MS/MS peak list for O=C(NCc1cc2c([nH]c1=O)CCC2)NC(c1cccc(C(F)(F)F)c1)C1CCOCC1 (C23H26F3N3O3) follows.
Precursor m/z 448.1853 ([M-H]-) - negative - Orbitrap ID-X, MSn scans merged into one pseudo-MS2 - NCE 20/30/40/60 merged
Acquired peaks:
- TALL (above 30% of base peak): 163.087 134.061
- MEDIUM (5-30%): 147.069 146.061 132.046
- SHORT (below 5%): 161.072 41.998
